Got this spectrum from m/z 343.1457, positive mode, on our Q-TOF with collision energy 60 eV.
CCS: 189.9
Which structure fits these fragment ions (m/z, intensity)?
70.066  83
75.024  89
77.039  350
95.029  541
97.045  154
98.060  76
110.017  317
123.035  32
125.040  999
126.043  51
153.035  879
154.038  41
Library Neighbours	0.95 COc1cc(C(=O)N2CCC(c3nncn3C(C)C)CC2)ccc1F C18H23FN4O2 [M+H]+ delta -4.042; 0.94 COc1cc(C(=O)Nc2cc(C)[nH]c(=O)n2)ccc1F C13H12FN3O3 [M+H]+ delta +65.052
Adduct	[M+H]+
Formula	C19H19FN2O3
Fragments	153.035 C8H6FO2+, 125.040 C7H6FO+, 110.017 C6H3FO+, 98.060 C5H8NO+, 97.045 C6H6F+, 95.029 C6H4F+, 77.039 C6H5+, 70.066 C4H8N+
Smiles	COc1cc(C(=O)Nc2ccc(CN3CCCC3=O)cc2)ccc1F
